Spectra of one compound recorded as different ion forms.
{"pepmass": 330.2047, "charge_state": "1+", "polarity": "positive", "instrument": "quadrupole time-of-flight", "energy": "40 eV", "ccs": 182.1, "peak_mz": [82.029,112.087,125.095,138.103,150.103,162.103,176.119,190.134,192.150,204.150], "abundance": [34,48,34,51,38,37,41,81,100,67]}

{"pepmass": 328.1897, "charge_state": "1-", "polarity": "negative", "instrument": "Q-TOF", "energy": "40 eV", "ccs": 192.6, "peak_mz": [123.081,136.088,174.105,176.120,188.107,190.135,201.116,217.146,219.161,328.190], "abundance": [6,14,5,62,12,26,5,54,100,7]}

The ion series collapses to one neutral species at 329.1974 from 330.2047 as [M+H]+, 329.1970 from 328.1897 as [M-H]-.
FORMULA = C16H23N7O
FRAGMENTS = from the [M+H]+ precursor, 204.150 C12H18N3+, 192.150 C11H18N3+, 190.134 C11H16N3+, 138.103 C7H12N3+, 112.087 C5H10N3+
SMILES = C1(c2nc(C(C)C)n[nH]2)CN(C(=O)c2cnnn2C)CC1C1CC1
